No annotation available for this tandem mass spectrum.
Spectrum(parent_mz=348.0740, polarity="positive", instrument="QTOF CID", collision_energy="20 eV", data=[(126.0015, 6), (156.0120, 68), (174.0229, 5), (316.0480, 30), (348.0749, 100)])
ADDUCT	[M+H]+
FORMULA	C12H12F3N5O2S
GROUPS	amide; methoxy; thiazole; trifluoromethyl
SMILES	COCc1nc(C(=O)N2CCn3c(nnc3C(F)(F)F)C2)cs1
